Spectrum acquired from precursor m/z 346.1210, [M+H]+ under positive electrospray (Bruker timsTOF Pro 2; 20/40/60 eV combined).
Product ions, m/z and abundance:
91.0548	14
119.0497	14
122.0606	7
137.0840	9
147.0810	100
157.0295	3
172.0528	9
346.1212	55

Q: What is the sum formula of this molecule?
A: C19H20ClNO3
Q: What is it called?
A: N-(3-chloro-4-methoxyphenyl)-2-(3,4-dihydro-2H-1-benzopyran-6-yl)-N-methylacetamide
Q: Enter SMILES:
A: CN(C(=O)Cc1ccc2c(c1)CCCO2)c1ccc(OC)c(Cl)c1
